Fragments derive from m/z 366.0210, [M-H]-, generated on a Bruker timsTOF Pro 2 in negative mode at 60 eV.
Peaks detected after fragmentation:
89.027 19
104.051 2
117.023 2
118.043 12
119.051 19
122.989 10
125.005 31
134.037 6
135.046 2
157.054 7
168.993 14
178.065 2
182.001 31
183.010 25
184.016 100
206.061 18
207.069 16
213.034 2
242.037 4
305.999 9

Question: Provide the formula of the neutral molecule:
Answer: C16H14ClNO5S
Question: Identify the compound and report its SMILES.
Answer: COC(=O)c1cc(NS(=O)(=O)c2ccc3c(c2)CCO3)ccc1Cl
